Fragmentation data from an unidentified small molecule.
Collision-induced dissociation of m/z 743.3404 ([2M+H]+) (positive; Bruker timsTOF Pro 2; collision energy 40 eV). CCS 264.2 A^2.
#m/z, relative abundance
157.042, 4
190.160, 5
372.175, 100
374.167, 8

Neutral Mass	371.1667
Formula	C20H25N3O2S
Groups	urea, benzene ring, thiazole
Smiles	C(=O)(Nc1nc2c(s1)COCC2)N1CCCCCC1c1cccc(C)c1
